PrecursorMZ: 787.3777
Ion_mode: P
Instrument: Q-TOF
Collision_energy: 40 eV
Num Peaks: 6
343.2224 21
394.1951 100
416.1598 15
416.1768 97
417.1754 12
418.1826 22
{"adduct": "[2M+H]+", "formula": "C23H24FN3O2", "groups": "amide, alcohol, benzene ring, piperidine, pyrazole, aryl fluoride", "smiles": "Cc1cc(C(=O)N2CCC(c3ccccc3)C(CO)C2)nn1-c1ccc(F)cc1"}
